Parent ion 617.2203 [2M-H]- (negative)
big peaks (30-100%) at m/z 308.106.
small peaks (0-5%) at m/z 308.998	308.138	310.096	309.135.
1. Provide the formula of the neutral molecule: C16H20ClNO3
2. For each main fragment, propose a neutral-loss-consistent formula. 308.106 C16H19ClNO3-
3. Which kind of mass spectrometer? Bruker timsTOF Pro 2
4. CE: 20 eV
5. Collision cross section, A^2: 257.8
